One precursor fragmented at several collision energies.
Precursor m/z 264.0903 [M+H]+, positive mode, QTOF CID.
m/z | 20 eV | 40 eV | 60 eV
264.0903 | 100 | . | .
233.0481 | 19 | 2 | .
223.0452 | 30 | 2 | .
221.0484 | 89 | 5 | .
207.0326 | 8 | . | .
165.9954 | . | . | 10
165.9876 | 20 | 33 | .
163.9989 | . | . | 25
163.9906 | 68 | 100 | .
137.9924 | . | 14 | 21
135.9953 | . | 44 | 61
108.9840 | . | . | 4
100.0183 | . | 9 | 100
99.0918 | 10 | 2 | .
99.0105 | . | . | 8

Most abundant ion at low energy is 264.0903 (C13H15ClN3O+); at high energy it is 100.0183 (C7H2N+).
1. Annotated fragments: 233.0481 C12H10ClN2O+, 221.0484 C11H10ClN2O+, 163.9906 C8H3ClNO+, 135.9953 C7H3ClN+, 100.0183 C7H2N+, 99.0918 C5H11N2+
2. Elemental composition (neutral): C13H14ClN3O
3. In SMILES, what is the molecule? CN1CCN(C(=O)c2ccc(Cl)c(C#N)c2)CC1
